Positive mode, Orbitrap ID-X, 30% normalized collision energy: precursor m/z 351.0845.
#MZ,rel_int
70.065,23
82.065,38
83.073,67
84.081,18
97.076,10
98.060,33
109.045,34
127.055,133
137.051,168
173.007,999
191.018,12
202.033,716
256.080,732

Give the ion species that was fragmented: [M+H]+
Proposed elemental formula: C13H19FN2O4S2
Give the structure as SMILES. Cc1ccc(S(=O)(=O)N2CCCC(NS(C)(=O)=O)C2)cc1F
